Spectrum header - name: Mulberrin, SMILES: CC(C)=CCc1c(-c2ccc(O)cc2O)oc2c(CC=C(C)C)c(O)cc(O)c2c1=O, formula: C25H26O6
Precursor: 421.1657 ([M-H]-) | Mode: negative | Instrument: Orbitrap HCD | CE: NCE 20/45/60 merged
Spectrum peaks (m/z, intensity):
421.164/100 [C25H25O6-]
309.039/29 [C17H9O6-]
299.127/67 [C18H19O4-]
297.039/11 [C16H9O6-]
283.024/7 [C15H7O6-]
244.073/5 [C14H12O4-]
219.066/11
193.086/17
175.004/19
163.004/8
151.076/5
133.066/7
133.030/4
121.029/5
109.029/24 [C6H5O2-]
65.003/4
